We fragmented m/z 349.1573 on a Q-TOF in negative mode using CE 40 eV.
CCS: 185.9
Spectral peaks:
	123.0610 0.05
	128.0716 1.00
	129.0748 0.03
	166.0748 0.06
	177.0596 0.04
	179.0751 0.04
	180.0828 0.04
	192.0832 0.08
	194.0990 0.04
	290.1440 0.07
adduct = [M-H]-
formula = C18H23FN2O4
name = 1-{2-[1-(4-fluoro-3,5-dimethylphenyl)-N-methylformamido]acetyl}piperidine-4-carboxylic acid
smiles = C(=O)(O)C1CCN(C(=O)CN(C)C(=O)c2cc(C)c(F)c(C)c2)CC1
